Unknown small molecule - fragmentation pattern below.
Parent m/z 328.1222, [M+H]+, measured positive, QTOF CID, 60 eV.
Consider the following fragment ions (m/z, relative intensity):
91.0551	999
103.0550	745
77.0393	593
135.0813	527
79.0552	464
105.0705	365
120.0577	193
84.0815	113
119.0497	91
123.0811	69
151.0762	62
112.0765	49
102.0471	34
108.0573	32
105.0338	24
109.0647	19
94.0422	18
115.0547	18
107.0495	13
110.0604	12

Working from [M+H]+: M = 328.1222 - 1.0073 = 327.1149 Da.
formula_candidates=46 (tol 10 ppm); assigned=C15H21NO5S; error=+2.7 ppm; rdbe=6
With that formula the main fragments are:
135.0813 C9H11O+, loss of C6H11NO4S
120.0577 C8H8O+, loss of C7H14NO4S
105.0705 C8H9+, loss of C7H13NO5S
103.0550 C8H7+, loss of C7H15NO5S
91.0551 C7H7+, loss of C8H15NO5S
84.0815 C5H10N+, loss of C10H12O5S
77.0393 C6H5+, loss of C9H17NO5S; phenyl
We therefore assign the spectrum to COc1cc(C)c(S(=O)(=O)N(C)C2CC(C(=O)O)C2)c(C)c1, a compound of formula C15H21NO5S.
